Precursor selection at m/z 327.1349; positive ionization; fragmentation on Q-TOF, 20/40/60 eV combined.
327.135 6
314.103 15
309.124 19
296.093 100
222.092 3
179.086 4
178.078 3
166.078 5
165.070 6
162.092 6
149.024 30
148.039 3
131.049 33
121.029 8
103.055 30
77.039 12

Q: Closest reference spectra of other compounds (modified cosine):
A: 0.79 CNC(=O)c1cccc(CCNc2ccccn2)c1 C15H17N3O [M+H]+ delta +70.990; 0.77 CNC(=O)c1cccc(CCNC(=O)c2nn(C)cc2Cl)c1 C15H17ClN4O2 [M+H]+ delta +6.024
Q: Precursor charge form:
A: [M+H]+
Q: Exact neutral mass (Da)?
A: 326.1267
Q: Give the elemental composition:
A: C18H18N2O4
Q: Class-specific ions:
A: 77.039 = phenyl
Q: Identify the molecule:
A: 4-({2-[3-(methylcarbamoyl)phenyl]ethyl}carbamoyl)benzoic acid
Q: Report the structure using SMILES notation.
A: CNC(=O)c1cccc(CCNC(=O)c2ccc(C(=O)O)cc2)c1
